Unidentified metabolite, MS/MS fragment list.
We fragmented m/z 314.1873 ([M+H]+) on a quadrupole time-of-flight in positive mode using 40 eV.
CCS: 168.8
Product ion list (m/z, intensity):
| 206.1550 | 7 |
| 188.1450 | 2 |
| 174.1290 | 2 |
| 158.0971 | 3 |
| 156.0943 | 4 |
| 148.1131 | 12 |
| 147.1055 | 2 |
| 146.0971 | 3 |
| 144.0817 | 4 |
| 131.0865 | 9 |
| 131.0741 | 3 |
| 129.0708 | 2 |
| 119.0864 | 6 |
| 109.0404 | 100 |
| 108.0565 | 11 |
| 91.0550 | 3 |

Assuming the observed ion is [M+H]+, M is 314.1873 - 1.0073 = 313.1800 Da.
26 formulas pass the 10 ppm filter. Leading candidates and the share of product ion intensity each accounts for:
C15H24FN3O3 -0.5 ppm, 95%
C18H23N3O2 +3.2 ppm, 100%
C13H24ClN7 +5.9 ppm, 92%
C15H27N3O2S -7.6 ppm, 92%
C11H20FN9O +8.1 ppm, 100%
Coverage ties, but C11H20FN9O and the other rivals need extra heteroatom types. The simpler C18H23N3O2 is right (+3.2 ppm; RDBE 9).
Peak-by-peak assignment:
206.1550 C13H20NO+, loss of C5H4N2O
156.0943 C12H12+, loss of C6H12N3O2
148.1131 C10H14N+, loss of C8H10N2O2
131.0865 C10H11+, loss of C8H13N3O2
119.0864 C9H11+, loss of C9H13N3O2
109.0404 C5H5N2O+, loss of C13H19NO
108.0565 C5H6N3+, loss of C13H18O2
Rough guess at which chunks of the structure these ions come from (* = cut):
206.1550 *N1CC(c2cc(C)ccc2C)OCC1C
131.0865 *CC(*)c1cc(C)ccc1C
119.0864 *C(*)c1cc(C)ccc1C
109.0404 *C(=O)c1cc(C)n[nH]1
Output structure Cc1ccc(C)c(C2CN(C(=O)c3cc(C)n[nH]3)C(C)CO2)c1, formula C18H23N3O2.
